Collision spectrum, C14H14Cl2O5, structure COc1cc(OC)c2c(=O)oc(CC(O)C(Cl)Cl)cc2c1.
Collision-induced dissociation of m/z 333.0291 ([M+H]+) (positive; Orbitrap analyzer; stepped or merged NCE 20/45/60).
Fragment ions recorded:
ions = [(145.0650, 2), (149.0598, 11), (163.0755, 11), (175.0757, 3), (177.0550, 5), (188.0834, 3), (191.0704, 29), (203.0705, 3), (205.0496, 7), (206.0577, 3), (215.0706, 3), (220.0733, 5), (221.0812, 2), (225.0315, 6), (251.0470, 4), (333.0292, 100)]
